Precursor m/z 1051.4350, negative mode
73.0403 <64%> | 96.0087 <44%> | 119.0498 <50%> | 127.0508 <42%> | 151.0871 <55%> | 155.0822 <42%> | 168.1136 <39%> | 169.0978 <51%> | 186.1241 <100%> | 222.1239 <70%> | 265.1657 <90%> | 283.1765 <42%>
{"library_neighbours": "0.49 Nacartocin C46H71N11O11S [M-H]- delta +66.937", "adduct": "[M+HCOO]-", "neutral_mass": "1006.4365", "formula": "C43H66N12O12S2", "fragments": "222.1239 C11H16N3O2-, 186.1241 C8H16N3O2-, 73.0403 C2H5N2O-", "class": "Carboxylic acids and derivatives / Amino acids, peptides, and analogues", "np_class": "Amino acids and Peptides > Oligopeptides", "smiles": "CCC(C)C1NC(=O)C(Cc2ccc(O)cc2)NC(=O)C(N)CSSCC(C(=O)N2CCCC2C(=O)NC(CC(C)C)C(=O)NCC(N)=O)NC(=O)C(CC(N)=O)NC(=O)C(CCC(N)=O)NC1=O", "name": "oxystin", "reported_from": "Oxystelma esculentum", "instrument": "Orbitrap ID-X", "collision_energy": "NCE 60%"}
